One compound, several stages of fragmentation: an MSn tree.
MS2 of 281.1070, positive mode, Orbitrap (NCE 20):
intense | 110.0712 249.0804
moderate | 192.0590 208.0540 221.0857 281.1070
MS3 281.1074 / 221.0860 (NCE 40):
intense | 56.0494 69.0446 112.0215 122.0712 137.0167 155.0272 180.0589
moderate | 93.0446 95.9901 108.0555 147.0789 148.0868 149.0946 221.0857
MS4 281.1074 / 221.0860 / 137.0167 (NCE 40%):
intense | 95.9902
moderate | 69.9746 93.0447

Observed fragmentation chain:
C12H17N4O2S+, minus C2H4O2 gives C10H13N4S+, minus C4H8N2 gives C6H5N2S+
1. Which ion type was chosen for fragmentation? [M+H]+
2. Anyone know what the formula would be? C12H16N4O2S
3. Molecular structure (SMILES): COCc1nc(C)c(C(=O)N(C)c2cnn(C)c2)s1
